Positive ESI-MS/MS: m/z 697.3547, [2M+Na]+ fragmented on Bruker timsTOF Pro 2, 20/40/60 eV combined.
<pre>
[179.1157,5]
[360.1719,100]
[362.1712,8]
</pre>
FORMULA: C17H27N3O2S
NAME: N1-[1-(2,5-dimethylthiophen-3-yl)ethyl]-N3-ethylpiperidine-1,3-dicarboxamide
SMILES: CCNC(=O)C1CCCN(C(=O)NC(C)c2cc(C)sc2C)C1
